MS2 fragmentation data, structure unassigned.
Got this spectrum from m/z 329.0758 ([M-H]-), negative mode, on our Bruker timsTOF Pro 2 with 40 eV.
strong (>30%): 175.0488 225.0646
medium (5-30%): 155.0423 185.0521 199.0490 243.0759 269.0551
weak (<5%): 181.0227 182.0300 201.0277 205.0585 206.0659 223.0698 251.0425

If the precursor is [M-H]-, then M = 329.0758 + 1.0073 = 330.0831 Da.
formula_candidates=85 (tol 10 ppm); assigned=C14H13F3N2O4; error=+1.0 ppm; rdbe=8
Peak-by-peak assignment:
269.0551 C12H8F3N2O2-, loss of C2H4O2
243.0759 C11H10F3N2O-, loss of C3H2O3
225.0646 C11H8F3N2-, loss of C3H4O4
205.0585 C11H7F2N2-, loss of C3H5FO4
199.0490 C9H6F3N2-, loss of C5H6O4
175.0488 C7H6F3N2-, loss of C7H6O4
155.0423 C7H5F2N2-, loss of C7H7FO4
Product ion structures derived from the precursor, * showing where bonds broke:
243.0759 *Nc1ccc(C(F)(F)F)cc1NC(=O)C1CC1*
175.0488 *Nc1ccc(C(F)(F)F)cc1N*
Structure: CC(=O)Nc1ccc(C(F)(F)F)cc1NC(=O)C1CC1C(=O)O (C14H13F3N2O4).
